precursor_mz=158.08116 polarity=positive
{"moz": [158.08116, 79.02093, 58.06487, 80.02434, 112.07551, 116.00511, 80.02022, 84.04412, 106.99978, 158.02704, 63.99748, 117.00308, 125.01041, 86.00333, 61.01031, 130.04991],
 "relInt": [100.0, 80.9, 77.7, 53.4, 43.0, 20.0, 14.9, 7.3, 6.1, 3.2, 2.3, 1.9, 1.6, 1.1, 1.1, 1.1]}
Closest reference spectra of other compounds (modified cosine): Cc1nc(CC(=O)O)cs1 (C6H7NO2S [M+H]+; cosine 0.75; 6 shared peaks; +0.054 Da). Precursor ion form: [M+H]+. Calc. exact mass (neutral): 157.0739. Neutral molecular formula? C7H11NO3. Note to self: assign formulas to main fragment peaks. 112.07551 C6H10NO+, 84.04412 C4H6NO+, 58.06487 C3H8N+. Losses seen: CH2O2 (formic acid (or H2O + CO)) to 112.07551. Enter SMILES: CCN1CC(C(=O)O)CC1=O. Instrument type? Orbitrap ID-X. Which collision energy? 20% (normalized).
